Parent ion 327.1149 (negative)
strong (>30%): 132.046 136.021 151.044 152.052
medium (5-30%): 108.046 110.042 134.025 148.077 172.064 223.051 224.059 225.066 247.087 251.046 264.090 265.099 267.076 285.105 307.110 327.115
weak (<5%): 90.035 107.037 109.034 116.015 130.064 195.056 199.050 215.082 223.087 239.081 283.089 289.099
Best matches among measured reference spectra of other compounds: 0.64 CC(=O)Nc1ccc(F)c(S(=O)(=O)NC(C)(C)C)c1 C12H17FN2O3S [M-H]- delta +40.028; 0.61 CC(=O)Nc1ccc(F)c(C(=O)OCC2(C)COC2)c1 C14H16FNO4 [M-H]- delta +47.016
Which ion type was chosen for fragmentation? [M-H]-
Which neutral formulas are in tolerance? C18H17FN2O3 (-0.4 ppm), C12H25ClN2O4S (-0.5 ppm), C14H23ClF2O4 (-9.5 ppm); 59 CHNOPSFCl formulas within 10 ppm
Elemental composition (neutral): C18H17FN2O3
Losses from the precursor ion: FH (hydrogen fluoride) to 307.110
Name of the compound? N-[4-fluoro-3-(3-methyl-3,4-dihydro-2H-1,4-benzoxazine-4-carbonyl)phenyl]acetamide
What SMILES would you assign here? O=C(C)Nc1ccc(F)c(C(=O)N2c3ccccc3OCC2C)c1
Which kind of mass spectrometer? Bruker timsTOF Pro 2
CE: 40 eV
Collision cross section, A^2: 176.7
